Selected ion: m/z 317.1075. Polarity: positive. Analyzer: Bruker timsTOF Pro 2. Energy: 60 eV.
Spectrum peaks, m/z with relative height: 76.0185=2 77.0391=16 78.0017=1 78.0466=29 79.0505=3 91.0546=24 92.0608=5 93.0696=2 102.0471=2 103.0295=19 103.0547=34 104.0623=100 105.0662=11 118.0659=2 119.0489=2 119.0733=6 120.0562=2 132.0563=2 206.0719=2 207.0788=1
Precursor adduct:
[M+H]+
Formulas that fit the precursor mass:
C10H11F3N8O (-1.8 ppm), C15H22ClO3P (+2.3 ppm), C15H16N4O2S (+2.6 ppm), C16H17N2O3P (+8.0 ppm); 60 CHNOPSFCl formulas within 10 ppm
What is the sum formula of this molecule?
C15H16N4O2S
Give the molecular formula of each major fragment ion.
104.0623 C8H8+, 103.0547 C8H7+, 103.0295 C6H3N2+, 91.0546 C7H7+, 78.0466 C6H6+
Annotated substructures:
nitrile; sulfonamide; benzene ring; pyridine
SMILES:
CNS(=O)(=O)Cc1ccc(CNc2ccc(C#N)cn2)cc1
